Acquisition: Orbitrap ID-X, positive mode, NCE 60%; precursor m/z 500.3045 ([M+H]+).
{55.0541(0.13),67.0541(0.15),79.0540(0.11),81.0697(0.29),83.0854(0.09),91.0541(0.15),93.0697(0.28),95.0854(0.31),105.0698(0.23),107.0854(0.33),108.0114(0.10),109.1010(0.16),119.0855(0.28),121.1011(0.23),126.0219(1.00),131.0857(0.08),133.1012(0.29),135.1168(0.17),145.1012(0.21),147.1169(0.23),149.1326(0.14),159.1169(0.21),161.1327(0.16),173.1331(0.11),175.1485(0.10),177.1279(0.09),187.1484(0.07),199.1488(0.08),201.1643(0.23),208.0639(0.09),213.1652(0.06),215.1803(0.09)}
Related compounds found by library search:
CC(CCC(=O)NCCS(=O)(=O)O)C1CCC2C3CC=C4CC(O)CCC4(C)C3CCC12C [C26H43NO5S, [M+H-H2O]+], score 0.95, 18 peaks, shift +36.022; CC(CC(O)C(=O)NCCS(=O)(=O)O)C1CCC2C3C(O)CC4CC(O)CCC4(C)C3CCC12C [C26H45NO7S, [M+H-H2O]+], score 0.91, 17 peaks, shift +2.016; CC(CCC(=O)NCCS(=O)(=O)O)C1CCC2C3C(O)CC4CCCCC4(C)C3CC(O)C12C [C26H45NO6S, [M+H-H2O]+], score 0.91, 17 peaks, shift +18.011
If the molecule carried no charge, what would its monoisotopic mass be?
499.2968
Molecular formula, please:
C26H45NO6S
Main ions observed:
133.1012 C10H13+; 126.0219 C2H8NO3S+; 107.0854 C8H11+; 95.0854 C7H11+; 81.0697 C6H9+
Which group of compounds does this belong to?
Lipids and lipid-like molecules > Steroids and steroid derivatives > Bile acids, alcohols and derivatives
Annotation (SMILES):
CC(CCC(=O)NCCS(=O)(=O)O)C1CCC2C3C(O)CC4CC(O)CCC4(C)C3CCC12C
Anyone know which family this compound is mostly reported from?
Hominidae
